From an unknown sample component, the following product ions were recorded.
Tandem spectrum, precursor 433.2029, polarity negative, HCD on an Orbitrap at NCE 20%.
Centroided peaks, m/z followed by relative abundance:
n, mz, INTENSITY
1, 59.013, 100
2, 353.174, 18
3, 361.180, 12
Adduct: [M-H]-
Precursor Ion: C24H30FO6-
Fragments: 361.180 C24H25O3-; 353.174 C22H25O4-; 59.013 C2H3O2-
Diagnostic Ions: 59.013 = acetate or sugar cross-ring ion
Formula: C24H31FO6
Rdbe: 9
Smiles: C12CCC3=CC(=O)C=CC3(C)C1(F)C(O)CC1(C)C2CC(C)C1(O)C(=O)COC(C)=O
Name: Dexamethasone acetate
